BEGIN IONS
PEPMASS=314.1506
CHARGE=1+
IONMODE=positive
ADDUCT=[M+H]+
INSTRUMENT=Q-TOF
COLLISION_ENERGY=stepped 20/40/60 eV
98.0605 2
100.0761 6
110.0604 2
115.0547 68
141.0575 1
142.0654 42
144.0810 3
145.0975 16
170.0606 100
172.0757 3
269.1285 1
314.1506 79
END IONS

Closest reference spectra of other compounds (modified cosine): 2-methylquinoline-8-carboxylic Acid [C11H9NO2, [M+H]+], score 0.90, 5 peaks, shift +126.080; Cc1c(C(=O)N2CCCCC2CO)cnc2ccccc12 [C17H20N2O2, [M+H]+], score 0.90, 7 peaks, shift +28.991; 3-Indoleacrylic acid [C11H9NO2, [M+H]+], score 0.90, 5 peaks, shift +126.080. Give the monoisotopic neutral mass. 313.1426. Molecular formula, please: C17H19N3O3. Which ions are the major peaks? 172.0757 C11H10NO+, 170.0606 C11H8NO+, 145.0975 C6H13N2O2+, 142.0654 C10H8N+, 100.0761 C5H10NO+. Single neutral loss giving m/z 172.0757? C6H10N2O2. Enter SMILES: c1ccc2c(C)c(C(=O)N3CCC(O)(C(N)=O)CC3)cnc2c1. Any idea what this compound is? 4-hydroxy-1-(4-methylquinoline-3-carbonyl)piperidine-4-carboxamide.
